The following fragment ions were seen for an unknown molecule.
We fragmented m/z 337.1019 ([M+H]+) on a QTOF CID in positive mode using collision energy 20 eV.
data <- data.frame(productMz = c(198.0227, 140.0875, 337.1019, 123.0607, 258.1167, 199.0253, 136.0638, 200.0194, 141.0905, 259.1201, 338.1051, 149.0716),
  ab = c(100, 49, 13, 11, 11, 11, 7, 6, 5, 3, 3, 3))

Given [M+H]+, one obtains M = 337.1019 - 1.0073 = 336.0946 Da.
Candidate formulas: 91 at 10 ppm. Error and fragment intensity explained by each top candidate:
C16H17FN2O3S +0.7 ppm, 99%
C13H18F2N2O4S -2.7 ppm, 99%
C11H18ClFN6OS +3.2 ppm, 99%
Coverage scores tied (C16H17FN2O3S, C13H18F2N2O4S); formula set to C16H17FN2O3S (+0.7 ppm, RDBE 9).
Consistent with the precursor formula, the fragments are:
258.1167 C15H15FN2O+, loss of CH3O2S
198.0227 C8H8NO3S+, loss of C8H10FN
140.0875 C8H11FN+, loss of C8H7NO3S
123.0607 C8H8F+, loss of C8H10N2O3S
Final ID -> CS(=O)(=O)Nc1ccccc1C(=O)NCCc1cccc(F)c1 | C16H17FN2O3S
